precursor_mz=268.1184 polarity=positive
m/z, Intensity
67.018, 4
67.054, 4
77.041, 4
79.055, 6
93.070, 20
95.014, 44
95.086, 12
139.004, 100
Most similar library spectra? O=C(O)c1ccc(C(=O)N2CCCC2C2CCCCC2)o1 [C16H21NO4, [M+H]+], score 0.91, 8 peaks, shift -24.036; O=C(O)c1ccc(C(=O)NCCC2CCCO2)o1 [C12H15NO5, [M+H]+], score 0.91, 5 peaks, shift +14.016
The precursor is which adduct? [M+H]+
MONOISOTOPIC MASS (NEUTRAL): 267.1107
Formulas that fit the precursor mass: C13H17NO5 (+1.7 ppm), C10H18FNO6 (-2.6 ppm), C6H15ClFN9 (-4.4 ppm), C8H18ClN5O3 (+4.9 ppm), C14H18FNOS (+6.8 ppm); 13 CHNOPSFCl formulas within 10 ppm
State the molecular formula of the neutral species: C13H17NO5
Deduce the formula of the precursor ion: C13H18NO5+
Structure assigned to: 5-{[(2-hydroxycyclohexyl)methyl]carbamoyl}furan-2-carboxylic acid
Write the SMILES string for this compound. O=C(O)c1ccc(C(=O)NCC2CCCCC2O)o1
Which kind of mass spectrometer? Bruker timsTOF Pro 2
Collision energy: 60 eV
Collision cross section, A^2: 235.6
